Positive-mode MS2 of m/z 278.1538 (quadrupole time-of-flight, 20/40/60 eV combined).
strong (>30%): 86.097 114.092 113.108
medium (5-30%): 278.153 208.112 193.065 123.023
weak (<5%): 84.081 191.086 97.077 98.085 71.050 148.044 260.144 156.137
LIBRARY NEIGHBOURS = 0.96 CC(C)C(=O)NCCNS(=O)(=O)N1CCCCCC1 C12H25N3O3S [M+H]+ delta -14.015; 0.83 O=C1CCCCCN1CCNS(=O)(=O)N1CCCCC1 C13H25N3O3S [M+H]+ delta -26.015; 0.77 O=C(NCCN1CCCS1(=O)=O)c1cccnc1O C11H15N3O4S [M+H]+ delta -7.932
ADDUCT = [M+H]+
NEUTRAL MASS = 277.1460
FORMULA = C11H23N3O3S
PRECURSOR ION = C11H24N3O3S+
FRAGMENTS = 114.092 C6H12NO+; 113.108 C6H13N2+; 86.097 C5H12N+
SMILES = CC(C)C(=O)NCCNS(=O)(=O)N1CCCCC1
